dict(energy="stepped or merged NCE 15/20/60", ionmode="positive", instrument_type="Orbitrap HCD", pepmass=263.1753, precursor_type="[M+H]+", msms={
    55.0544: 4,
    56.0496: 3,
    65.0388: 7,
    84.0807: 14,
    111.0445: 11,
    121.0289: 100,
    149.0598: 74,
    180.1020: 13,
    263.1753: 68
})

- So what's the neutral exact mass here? 262.1681
- Any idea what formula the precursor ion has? C15H23N2O2+
- What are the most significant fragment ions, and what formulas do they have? 149.0598 C9H9O2+, 121.0289 C7H5O2+, 84.0807 C5H10N+
- What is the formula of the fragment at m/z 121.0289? C7H5O2+
- Name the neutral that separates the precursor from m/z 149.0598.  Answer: C6H14N2
- Signature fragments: 84.0807 = tetrahydropyridinium (piperidine type)
- Best-fit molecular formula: C15H22N2O2
- What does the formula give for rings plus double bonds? 6
- Identify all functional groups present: amide; secondary amine; benzene ring; piperidine
- Proposed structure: CCOc1ccc(C(=O)N(C)C2CCNCC2)cc1
